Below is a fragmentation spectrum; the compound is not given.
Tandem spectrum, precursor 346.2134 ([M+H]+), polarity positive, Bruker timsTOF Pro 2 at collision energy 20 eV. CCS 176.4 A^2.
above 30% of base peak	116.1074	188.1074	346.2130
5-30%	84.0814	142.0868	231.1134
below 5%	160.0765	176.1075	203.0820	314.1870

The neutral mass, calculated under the [M+H]+ assumption, is 346.2134 - 1.0073 = 345.2061 Da.
How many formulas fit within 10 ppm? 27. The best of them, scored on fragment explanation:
C10H29FN7O3P +2.2 ppm, 94%
C19H27N3O3 +2.6 ppm, 100%
C9H25F2N9O3 +3.7 ppm, 94%
Note: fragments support C19H27N3O3 best. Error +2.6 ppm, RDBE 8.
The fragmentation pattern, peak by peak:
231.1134 C13H15N2O2+, loss of C6H13NO
188.1074 C12H14NO+, loss of C7H14N2O2
142.0868 C7H12NO2+, loss of C12H16N2O
116.1074 C6H14NO+, loss of C13H14N2O2
84.0814 C5H10N+, loss of C14H18N2O3; tetrahydropyridinium (piperidine type)
The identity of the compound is CCOc1cccc2[nH]cc(CCNC(=O)N3CCCC(OC)C3)c12, formula C19H27N3O3.
